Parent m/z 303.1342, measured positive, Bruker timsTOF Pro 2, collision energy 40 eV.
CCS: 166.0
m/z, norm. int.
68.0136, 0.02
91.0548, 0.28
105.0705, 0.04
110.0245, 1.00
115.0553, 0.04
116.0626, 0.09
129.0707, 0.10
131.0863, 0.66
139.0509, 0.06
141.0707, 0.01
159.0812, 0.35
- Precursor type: [M+H]+
- Formulas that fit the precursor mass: C16H18N2O4 (+0.9 ppm), C9H24ClN4O3P (-1.8 ppm), C9H15FN8O3 (+6.0 ppm), C11H24FO6P (-8.4 ppm), C12H14N8O2 (+9.8 ppm); 41 CHNOPSFCl formulas within 10 ppm
- Deduce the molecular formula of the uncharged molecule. C16H18N2O4
- Any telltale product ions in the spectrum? 91.0548 = benzyl/tropylium
- Report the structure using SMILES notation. Cc1ccccc1CC(CNC(=O)c1ncoc1C)C(=O)O
- Title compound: 3-[(5-methyl-1,3-oxazol-4-yl)formamido]-2-[(2-methylphenyl)methyl]propanoic acid
